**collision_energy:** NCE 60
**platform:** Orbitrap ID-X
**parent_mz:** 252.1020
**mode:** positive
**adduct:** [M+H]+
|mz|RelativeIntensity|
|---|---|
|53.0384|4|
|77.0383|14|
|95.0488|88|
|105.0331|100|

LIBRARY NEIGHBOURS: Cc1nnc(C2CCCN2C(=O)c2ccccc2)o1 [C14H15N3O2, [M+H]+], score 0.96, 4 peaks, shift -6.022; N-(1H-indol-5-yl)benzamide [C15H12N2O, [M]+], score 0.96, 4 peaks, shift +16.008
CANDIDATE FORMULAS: C7H15FN5O2P (-0.1 ppm), C16H13NO2 (+0.4 ppm), C8H17N3O4S (+3.0 ppm), C10H19Cl2N3 (-3.5 ppm), C11H14ClN5 (+3.8 ppm); 11 CHNOPSFCl formulas within 5 ppm
FORMULA: C16H13NO2
DIAGNOSTIC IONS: 105.0331 = benzoyl; 77.0383 = phenyl
RDBE: 11
CLASS: Benzoylindoles
SMILES: COc1ccc2[nH]c(C(=O)c3ccccc3)cc2c1
